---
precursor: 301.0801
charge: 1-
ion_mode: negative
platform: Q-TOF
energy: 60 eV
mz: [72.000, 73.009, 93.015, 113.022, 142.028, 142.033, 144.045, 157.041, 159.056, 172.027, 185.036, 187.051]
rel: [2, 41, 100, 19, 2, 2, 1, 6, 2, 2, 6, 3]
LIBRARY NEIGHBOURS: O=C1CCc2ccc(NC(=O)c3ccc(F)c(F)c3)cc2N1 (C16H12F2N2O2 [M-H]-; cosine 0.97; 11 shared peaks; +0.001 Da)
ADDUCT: [M-H]-
NEUTRAL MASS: 302.0867
CANDIDATE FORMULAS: C16H12F2N2O2 (+2.3 ppm), C8H19FN4O3S2 (-2.9 ppm), C10H22O6S2 (+5.3 ppm), C12H21Cl2FO3 (+7.3 ppm); 53 CHNOPSFCl formulas within 10 ppm
FORMULA: C16H12F2N2O2
RDBE: 11
GROUPS: amide, lactam, benzene ring, aryl fluoride
SMILES: O=C1CCc2cc(NC(=O)c3cc(F)cc(F)c3)ccc2N1
